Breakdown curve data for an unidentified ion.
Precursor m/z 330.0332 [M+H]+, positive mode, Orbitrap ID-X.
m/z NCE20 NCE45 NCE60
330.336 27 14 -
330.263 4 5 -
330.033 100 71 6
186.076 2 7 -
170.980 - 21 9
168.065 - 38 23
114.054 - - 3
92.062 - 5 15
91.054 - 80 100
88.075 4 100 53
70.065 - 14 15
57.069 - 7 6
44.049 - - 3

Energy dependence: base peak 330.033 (C13H17BrNO4+) at low CE -> 91.054 (C7H7+) at high CE.
Fragments: 170.980 C7H8Br+, 168.065 C8H10NO3+, 92.062 C7H8+, 91.054 C7H7+, 88.075 C4H10NO+, 70.065 C4H8N+
Formula: C13H16BrNO4
Smiles: N1(C(=O)C2C3CC4C(OC(=O)C42)C3Br)CCOCC1
